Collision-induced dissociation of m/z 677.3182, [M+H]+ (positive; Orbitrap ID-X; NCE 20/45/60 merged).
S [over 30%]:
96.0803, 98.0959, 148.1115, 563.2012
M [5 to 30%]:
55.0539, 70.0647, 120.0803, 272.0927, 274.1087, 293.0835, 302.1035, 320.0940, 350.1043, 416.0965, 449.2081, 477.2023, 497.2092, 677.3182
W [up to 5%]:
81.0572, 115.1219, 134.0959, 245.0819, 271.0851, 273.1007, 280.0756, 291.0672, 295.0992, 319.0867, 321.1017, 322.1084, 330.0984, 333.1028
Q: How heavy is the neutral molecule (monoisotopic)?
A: 676.3097
Q: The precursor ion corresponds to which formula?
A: C35H40F3N8O3+
Q: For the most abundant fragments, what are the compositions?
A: 563.2012 C29H26F3N6O3+, 449.2081 C27H25N6O+, 148.1115 C10H14N+, 98.0959 C6H12N+, 96.0803 C6H10N+
Q: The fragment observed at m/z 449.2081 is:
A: C27H25N6O+
Q: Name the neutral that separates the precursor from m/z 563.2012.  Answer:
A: C6H14N2
Q: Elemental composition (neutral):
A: C35H39F3N8O3
Q: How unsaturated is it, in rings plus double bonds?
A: 19
Q: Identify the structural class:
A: Anilides
Q: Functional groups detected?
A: amide; tertiary amine; aniline nitrogen; benzene ring; piperidine; pyrazole; pyrimidine
Q: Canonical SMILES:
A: CCc1cccc(CC)c1NC(=O)c1nn(C)c2c1CCc1cnc(Nc3ccc(C(=O)NC4CCN(C)CC4)cc3OC(F)(F)F)nc1-2
Q: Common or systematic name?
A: NMS-P715
